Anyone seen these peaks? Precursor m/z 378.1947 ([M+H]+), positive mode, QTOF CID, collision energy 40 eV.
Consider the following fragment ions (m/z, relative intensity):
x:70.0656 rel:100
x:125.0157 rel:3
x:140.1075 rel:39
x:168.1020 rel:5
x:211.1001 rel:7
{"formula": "C20H28ClN3O2", "smiles": "CC(C)C(=O)N1CCCC1C(=O)N1CCN(Cc2ccccc2Cl)CC1"}
